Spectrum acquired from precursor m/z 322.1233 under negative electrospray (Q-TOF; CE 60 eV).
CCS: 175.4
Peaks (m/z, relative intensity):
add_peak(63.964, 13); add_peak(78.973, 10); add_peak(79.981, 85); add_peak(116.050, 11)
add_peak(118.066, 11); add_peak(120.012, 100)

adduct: [M-H]-
candidate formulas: C13H15F2N7O (-0.1 ppm), C15H21N3O3S (+0.7 ppm), C10H16F3N7O2 (-3.7 ppm), C12H19F2N3O5 (+4.0 ppm), C15H24ClF2NS (+6.1 ppm); 42 CHNOPSFCl formulas within 10 ppm
formula: C15H21N3O3S
smiles: CCN1C(=O)CC(CNS(=O)(=O)C2CC2)C1c1cccnc1
